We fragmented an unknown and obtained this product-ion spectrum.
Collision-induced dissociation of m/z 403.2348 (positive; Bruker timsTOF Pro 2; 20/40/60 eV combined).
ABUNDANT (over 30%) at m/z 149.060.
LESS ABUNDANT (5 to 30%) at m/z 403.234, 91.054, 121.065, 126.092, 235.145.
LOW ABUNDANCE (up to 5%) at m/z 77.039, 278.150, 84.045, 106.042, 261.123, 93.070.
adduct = [M+H]+
precursor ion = C21H31N4O4+
fragments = 149.060 C9H9O2+; 121.065 C8H9O+; 91.054 C7H7+
diagnostic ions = 77.039 = phenyl
formula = C21H30N4O4
groups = amide, lactam, methoxy, urea, benzene ring, piperazine
smiles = c1(OC)cc(C(=O)N2CCN(C(=O)NC3CC(=O)N(CCC)C3)CC2)ccc1C
